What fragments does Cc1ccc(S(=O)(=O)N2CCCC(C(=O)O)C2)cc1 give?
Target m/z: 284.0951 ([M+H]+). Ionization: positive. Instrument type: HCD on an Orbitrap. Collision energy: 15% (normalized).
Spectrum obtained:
155.016:3(C7H7O2S+) 184.043:7(C8H10NO2S+) 238.089:100(C12H16NO2S+) 266.084:50(C13H16NO3S+) 284.095:32(C13H18NO4S+).
